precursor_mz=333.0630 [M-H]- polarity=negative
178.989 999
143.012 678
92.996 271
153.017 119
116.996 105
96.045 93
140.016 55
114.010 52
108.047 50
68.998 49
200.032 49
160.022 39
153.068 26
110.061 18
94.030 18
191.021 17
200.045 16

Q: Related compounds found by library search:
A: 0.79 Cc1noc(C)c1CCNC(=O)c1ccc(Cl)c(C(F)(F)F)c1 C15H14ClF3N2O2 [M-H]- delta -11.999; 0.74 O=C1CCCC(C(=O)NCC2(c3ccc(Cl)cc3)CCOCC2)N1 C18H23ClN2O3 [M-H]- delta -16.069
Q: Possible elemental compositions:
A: C14H14ClF3N2O2 (+2.1 ppm), C10H7F5N8 (-3.3 ppm), C12H19ClN4OS2 (+4.2 ppm); 98 CHNOPSFCl formulas within 10 ppm
Q: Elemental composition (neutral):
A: C14H14ClF3N2O2
Q: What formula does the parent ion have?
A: C14H13ClF3N2O2-
Q: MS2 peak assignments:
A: 178.989 C7H3ClF3-; 143.012 C7H2F3-; 96.045 C5H6NO-
Q: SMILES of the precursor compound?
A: CC1(CNC(=O)c2ccc(Cl)c(C(F)(F)F)c2)CCC(=O)N1
Q: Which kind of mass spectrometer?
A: Bruker timsTOF Pro 2
Q: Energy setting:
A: 60 eV
Q: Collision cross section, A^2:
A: 172.7
